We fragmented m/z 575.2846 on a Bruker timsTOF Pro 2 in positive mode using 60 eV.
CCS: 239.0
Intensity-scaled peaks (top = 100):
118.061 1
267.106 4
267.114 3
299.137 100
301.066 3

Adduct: [2M+Na]+
Formula: C15H20N2O3
Precursor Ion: C30H40N4NaO6+
